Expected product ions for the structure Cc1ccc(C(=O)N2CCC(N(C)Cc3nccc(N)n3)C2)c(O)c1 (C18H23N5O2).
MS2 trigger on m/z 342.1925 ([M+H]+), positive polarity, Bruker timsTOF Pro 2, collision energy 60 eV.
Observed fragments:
**Tall** 96.0562 [C4H6N3+]	107.0496 [C7H7O+]	135.0451 [C8H7O2+]	139.0984 [C6H11N4+]
**Medium** 72.0685	77.0392 [C6H5+]	110.0720 [C5H8N3+]	137.0828 [C6H9N4+]
CCS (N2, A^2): 178.4
